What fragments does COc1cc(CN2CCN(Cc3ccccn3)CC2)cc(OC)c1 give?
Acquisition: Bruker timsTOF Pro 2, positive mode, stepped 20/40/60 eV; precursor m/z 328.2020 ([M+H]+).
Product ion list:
| m/e | Rel. Int. |
| :-: | :-: |
| 77.039 | 0.05 |
| 84.069 | 0.04 |
| 91.055 | 0.09 |
| 93.059 | 0.05 |
| 121.066 | 0.07 |
| 151.076 | 0.54 |
| 176.119 | 0.06 |
| 328.203 | 1.00 |
